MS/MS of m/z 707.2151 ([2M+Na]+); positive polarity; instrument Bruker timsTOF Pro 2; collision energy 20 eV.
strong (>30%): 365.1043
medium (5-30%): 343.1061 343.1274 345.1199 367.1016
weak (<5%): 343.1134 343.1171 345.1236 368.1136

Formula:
C19H19ClN2O2
